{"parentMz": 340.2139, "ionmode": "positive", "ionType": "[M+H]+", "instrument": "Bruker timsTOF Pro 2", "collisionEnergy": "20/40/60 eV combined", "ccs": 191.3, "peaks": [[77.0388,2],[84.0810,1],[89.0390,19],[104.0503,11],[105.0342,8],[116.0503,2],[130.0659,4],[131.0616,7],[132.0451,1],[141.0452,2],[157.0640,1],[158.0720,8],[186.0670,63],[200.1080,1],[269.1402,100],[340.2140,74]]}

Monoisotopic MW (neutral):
339.2059
Calculated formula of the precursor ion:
C19H26N5O+
Propose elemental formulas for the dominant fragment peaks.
269.1402 C15H17N4O+, 186.0670 C10H8N3O+, 89.0390 C7H5+
Fragment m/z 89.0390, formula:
C7H5+
Losses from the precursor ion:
C4H9N (pyrrolidine) to 269.1402
Any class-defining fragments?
105.0342 = benzoyl; 77.0388 = phenyl
Anyone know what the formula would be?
C19H25N5O
Degrees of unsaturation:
10
Please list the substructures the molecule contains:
amide; tertiary amine; benzene ring; pyrrolidine
Connectivity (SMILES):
C1CC(CN2CCCC2)N(C(=O)c2ccc(Cn3cncn3)cc2)C1
Compound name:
1-[(4-{2-[(pyrrolidin-1-yl)methyl]pyrrolidine-1-carbonyl}phenyl)methyl]-1H-1,2,4-triazole
